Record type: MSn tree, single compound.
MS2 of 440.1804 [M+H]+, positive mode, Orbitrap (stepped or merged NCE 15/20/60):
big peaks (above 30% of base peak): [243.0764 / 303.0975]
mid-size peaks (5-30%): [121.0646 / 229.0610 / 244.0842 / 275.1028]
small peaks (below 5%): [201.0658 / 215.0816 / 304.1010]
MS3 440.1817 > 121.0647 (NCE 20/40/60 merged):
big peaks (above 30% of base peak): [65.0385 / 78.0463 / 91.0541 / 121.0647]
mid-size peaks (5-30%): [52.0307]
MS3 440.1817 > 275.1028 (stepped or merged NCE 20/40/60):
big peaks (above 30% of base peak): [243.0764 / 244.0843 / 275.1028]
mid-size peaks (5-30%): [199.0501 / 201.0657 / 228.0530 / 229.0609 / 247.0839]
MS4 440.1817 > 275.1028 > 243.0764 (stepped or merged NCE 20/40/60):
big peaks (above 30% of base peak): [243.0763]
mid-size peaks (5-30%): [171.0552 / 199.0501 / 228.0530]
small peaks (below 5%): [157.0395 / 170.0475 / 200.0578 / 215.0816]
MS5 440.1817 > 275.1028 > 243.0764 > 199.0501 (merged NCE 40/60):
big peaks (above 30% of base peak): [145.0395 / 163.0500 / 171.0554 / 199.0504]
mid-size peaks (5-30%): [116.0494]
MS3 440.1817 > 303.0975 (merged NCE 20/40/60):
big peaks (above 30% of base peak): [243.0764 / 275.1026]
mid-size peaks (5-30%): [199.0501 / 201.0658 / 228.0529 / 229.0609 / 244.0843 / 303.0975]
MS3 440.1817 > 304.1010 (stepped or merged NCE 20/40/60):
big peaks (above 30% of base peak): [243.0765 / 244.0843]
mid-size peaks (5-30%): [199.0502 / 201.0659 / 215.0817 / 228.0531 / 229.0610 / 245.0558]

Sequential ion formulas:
C23H26N3O6+ -(C15H17N3O5)-> C8H9O+
C23H26N3O6+ -(C9H11NO2)-> C14H15N2O4+ -(CH4O)-> C13H11N2O3+ -(C2H4O)-> C11H7N2O2+
C23H26N3O6+ -(C8H11NO)-> C15H15N2O5+
Question: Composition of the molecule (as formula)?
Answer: C23H25N3O6
Question: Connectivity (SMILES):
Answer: COc1cccc(CNC(=O)Cn2nc(-c3cc(OC)c(OC)c(OC)c3)ccc2=O)c1
